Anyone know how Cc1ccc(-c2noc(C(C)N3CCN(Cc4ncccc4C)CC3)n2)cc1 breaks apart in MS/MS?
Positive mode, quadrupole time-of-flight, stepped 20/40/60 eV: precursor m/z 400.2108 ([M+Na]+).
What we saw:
Product m/z = 97.077, 111.091, 112.098, 149.105, 160.066, 218.167, 240.136, 240.142, 296.152, 400.212
abundance = 10, 11, 28, 12, 9, 100, 8, 8, 13, 30
